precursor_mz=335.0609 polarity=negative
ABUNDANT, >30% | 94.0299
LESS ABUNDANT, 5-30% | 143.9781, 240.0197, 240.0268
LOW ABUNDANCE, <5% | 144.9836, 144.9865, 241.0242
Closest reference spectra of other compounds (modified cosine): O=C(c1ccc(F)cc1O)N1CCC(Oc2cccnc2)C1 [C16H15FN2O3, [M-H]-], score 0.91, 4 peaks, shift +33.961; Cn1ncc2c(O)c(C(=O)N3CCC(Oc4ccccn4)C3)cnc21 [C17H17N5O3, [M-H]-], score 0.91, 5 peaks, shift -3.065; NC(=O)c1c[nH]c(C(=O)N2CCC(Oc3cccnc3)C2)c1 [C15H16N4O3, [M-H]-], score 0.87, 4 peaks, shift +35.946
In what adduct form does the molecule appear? [M-H]-
Formula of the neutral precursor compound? C16H14ClFN2O3
Which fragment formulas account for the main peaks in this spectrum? 144.9865 C6H3ClFO-; 143.9781 C6H2ClFO-; 94.0299 C5H4NO-
Top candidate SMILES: Oc1c(Cl)cc(F)cc1C(=O)N1CCC(Oc2ccccn2)C1
MS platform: Bruker timsTOF Pro 2
Which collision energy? 40 eV
CCS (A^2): 174.4
